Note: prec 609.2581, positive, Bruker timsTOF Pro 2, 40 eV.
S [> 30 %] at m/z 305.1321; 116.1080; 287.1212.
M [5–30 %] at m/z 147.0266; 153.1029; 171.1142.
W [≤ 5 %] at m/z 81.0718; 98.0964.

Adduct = [2M+H]+
Formula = C16H20N2O2S
Smiles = c1ccc2sc(CNC(=O)NC3CCCC(O)C3)cc2c1
